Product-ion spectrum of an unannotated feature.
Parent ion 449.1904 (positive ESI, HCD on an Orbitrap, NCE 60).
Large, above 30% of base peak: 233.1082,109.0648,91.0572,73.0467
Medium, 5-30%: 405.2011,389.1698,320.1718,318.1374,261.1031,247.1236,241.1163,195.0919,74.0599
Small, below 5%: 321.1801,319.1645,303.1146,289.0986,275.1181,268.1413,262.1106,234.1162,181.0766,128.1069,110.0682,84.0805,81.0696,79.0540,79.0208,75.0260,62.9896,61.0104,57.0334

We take [M+H]+, so the intact neutral weighs 449.1904 - 1.0073 = 448.1831 Da.
Allowing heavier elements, C25H28N2O4Si fits at +2.9 ppm (RDBE 14).
Subformula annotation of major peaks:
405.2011 C24H29N2O2Si+, loss of carbon dioxide (CO2)
318.1374 C20H18N2O2+, loss of C5H11O2Si
247.1236 C17H15N2+, loss of C8H14O4Si
233.1082 C16H13N2+, loss of C9H16O4Si
73.0467 C3H9Si+, loss of C22H20N2O4
The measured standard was Karenitecin (C25H28N2O4Si), SMILES CCC1(O)C(=O)OCc2c1cc1n(c2=O)Cc2c-1nc1ccccc1c2CC[Si](C)(C)C.
